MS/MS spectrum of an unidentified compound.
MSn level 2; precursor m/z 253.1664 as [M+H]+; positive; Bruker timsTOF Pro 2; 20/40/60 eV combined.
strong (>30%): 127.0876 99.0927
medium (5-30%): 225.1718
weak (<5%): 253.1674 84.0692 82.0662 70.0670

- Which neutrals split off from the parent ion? CO (carbon monoxide) to 225.1718
- Proposed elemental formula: C12H20N4O2
- What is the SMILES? CC1C(=O)NCCN1Cc1nnc(C(C)(C)C)o1
